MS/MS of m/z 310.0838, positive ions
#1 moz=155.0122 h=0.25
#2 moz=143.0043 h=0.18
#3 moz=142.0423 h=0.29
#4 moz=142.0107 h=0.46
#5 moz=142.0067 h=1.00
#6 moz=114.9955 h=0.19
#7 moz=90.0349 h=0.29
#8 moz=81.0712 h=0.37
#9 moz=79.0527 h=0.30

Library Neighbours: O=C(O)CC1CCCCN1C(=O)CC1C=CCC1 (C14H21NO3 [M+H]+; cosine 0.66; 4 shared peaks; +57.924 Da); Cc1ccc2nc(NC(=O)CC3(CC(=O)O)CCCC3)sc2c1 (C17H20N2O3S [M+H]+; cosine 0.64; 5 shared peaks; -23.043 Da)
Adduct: [M+H-CH3OH]+
Candidate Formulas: C16H20ClNO5 (-0.8 ppm), C12H16ClN7O3 (+7.1 ppm), C10H17F6N3OS (+9.0 ppm); 77 CHNOPSFCl formulas within 10 ppm
Formula: C16H20ClNO5
Fragments: 142.0067 C6H5ClNO+; 81.0712 C6H9+; 79.0527 C6H7+
Rdbe: 7
Groups: carboxylic acid, amide, methoxy, benzene ring, aryl chloride
Name: 2-[2-chloro-4-(1-methoxycyclohexaneamido)phenoxy]acetic acid
Smiles: COC1(C(=O)Nc2ccc(OCC(=O)O)c(Cl)c2)CCCCC1
Instrument: Bruker timsTOF Pro 2
Collision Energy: 60 eV
Ccs: 176.1
